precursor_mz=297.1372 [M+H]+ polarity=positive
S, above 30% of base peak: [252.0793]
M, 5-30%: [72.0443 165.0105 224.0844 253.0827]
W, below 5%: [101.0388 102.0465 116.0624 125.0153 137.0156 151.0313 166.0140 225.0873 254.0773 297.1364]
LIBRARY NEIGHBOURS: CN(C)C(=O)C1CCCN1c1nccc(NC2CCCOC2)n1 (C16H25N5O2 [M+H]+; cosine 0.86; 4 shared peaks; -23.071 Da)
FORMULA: C15H21ClN2O2
FRAGMENTS: 252.0793 C13H15ClNO2+; 224.0844 C12H15ClNO+; 165.0105 C9H6ClO+; 137.0156 C8H6Cl+; 72.0443 C3H6NO+
SMILES: CN(C)C(=O)CC(CC(=O)N(C)C)c1ccc(Cl)cc1
INSTRUMENT: Bruker timsTOF Pro 2
COLLISION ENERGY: stepped 20/40/60 eV
CCS: 166.5
